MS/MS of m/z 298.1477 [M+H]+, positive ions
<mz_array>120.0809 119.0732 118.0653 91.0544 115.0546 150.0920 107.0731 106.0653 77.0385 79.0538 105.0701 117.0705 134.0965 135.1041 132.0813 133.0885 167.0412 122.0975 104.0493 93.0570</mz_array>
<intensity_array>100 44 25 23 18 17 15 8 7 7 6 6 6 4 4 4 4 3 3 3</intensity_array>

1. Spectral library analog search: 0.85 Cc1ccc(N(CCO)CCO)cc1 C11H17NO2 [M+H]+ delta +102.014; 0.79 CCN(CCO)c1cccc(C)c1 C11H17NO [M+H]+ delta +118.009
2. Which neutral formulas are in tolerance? C15H23NO3S (+1.9 ppm), C13H25F2NS2 (+2.6 ppm), C10H18F3N5O2 (-2.8 ppm), C8H20FN7O2S (+7.1 ppm), C14H26Cl2FN (-7.4 ppm); 20 CHNOPSFCl formulas within 10 ppm
3. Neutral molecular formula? C15H23NO3S
4. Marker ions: 91.0544 = benzyl/tropylium, 77.0385 = phenyl
5. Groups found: aniline nitrogen, sulfonamide, benzene ring
6. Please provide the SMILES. CCc1cccc(C)c1NS(=O)(=O)CC1CCCCO1
7. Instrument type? Bruker timsTOF Pro 2
8. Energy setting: 60 eV
9. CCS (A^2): 171.7
